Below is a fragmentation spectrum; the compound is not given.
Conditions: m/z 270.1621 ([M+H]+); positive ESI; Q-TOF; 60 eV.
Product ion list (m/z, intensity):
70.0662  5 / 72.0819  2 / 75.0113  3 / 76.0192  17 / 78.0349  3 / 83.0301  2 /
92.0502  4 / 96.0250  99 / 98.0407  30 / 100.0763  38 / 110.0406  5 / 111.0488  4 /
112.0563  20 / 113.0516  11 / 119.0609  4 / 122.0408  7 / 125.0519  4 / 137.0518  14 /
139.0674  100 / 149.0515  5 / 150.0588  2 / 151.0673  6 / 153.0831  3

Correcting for [M+H]+, the parent compound comes out at 270.1621 - 1.0073 = 269.1548 Da.
Even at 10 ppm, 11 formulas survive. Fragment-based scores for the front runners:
C14H24NO2P +1.3 ppm, 16%
C13H20FN3O2 +3.2 ppm, 90%
C8H23N5O3S +9.9 ppm, 14%
No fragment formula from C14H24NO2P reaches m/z 96.0250, yet C13H20FN3O2 explains it as C5H3FN+.
Highest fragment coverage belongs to C13H20FN3O2, which deviates by +3.2 ppm and has RDBE 5.
Candidate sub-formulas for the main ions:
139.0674 C7H8FN2+, loss of C6H13NO2
137.0518 C7H6FN2+, loss of C6H15NO2
100.0763 C5H10NO+, loss of C8H11FN2O; methylene-morpholinium
98.0407 C5H5FN+, loss of C8H16N2O2
96.0250 C5H3FN+, loss of C8H18N2O2
Suggested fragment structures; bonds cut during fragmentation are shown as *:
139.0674 *CN(C)c1ccc(F)cn1
137.0518 *CN(C)c1ccc(F)cn1
100.0763 *CN1CCOCC1
98.0407 *c1ccc(F)cn1
So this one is 1-[(5-fluoropyridin-2-yl)(methyl)amino]-3-(morpholin-4-yl)propan-2-ol, C13H20FN3O2, with SMILES CN(CC(O)CN1CCOCC1)c1ccc(F)cn1.
